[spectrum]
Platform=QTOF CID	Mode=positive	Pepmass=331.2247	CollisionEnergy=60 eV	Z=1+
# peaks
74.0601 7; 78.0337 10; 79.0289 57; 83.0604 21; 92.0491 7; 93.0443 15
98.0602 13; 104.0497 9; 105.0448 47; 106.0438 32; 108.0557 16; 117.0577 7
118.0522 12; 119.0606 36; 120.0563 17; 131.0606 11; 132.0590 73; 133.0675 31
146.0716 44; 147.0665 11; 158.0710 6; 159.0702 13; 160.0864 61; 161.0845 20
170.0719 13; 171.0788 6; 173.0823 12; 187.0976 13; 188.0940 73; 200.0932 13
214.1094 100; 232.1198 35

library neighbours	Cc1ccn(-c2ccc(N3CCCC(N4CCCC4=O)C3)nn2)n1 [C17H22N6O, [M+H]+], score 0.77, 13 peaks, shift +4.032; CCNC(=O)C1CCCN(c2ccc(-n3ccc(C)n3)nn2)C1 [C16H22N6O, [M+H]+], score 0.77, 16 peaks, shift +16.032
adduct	[M+H]+
formula	C17H26N6O
smiles	Cc1ccn(-c2ccc(NCC3CN(CC(C)C)CCO3)nn2)n1
